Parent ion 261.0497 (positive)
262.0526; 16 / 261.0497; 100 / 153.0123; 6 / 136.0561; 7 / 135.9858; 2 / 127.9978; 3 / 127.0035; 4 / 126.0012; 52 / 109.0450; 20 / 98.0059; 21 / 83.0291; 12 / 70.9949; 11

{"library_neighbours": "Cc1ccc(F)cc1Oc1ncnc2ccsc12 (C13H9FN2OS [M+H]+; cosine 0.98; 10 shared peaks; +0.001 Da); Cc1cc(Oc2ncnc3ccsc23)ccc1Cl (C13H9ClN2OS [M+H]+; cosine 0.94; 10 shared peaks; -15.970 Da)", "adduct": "[M+H]+", "formula": "C13H9FN2OS", "fragments": "153.0123 C6H5N2OS+; 109.0450 C7H6F+; 83.0291 C5H4F+", "groups": "benzene ring, thiophene, pyrimidine, aryl fluoride", "smiles": "Cc1cc(Oc2ncnc3ccsc23)ccc1F", "instrument": "Bruker timsTOF Pro 2", "collision_energy": "20/40/60 eV combined", "ccs": "157.4"}
